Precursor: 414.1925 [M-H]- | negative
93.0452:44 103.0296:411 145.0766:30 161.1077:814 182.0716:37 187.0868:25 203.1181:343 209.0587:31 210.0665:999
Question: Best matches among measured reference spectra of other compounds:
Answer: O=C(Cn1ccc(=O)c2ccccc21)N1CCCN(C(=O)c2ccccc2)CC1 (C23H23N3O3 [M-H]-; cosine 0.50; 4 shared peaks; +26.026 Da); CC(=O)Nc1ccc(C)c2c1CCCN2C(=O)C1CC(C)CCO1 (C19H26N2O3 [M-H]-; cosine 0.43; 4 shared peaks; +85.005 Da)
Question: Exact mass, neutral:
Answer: 415.2008
Question: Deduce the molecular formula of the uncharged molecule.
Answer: C24H25N5O2
Question: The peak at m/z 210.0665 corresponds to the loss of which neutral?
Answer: C12H16N2O
Question: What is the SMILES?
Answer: CC(=O)N1CC(C)(C)c2ccc(NC(=O)c3cccnc3NCc3ccncc3)cc21
Question: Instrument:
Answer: Orbitrap ID-X
Question: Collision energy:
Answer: 60% (normalized)
